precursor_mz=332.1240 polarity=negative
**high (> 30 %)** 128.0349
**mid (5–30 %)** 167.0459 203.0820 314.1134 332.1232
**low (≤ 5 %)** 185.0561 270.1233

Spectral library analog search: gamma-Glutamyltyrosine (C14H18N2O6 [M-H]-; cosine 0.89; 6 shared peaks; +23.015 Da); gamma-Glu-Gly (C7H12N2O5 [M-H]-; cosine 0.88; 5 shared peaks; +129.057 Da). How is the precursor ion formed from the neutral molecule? [M-H]-. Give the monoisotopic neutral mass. 333.1325. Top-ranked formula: C16H19N3O5. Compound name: Bestim. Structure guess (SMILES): NC(CCC(=O)NC(Cc1c[nH]c2ccccc12)C(=O)O)C(=O)O. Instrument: Orbitrap ID-X. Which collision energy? 20% (normalized).
